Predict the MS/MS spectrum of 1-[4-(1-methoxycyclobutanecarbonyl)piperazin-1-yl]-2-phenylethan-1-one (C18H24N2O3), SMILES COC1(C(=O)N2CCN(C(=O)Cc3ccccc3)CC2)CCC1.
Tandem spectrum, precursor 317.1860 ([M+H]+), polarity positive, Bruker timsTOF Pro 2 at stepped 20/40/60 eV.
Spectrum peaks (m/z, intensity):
71.060 / 8, 85.065 / 100, 87.092 / 19, 91.054 / 67, 117.070 / 7, 124.076 / 8, 167.118 / 28, 188.107 / 18, 199.145 / 23, 205.134 / 48, 285.160 / 64, 317.186 / 45
Ion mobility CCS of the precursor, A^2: 179.4
